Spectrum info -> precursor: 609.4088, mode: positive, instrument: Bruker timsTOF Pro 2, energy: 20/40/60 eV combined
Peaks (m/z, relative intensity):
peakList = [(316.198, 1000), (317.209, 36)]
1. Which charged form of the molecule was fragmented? [2M+Na]+
2. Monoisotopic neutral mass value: 293.2103
3. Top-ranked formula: C16H27N3O2
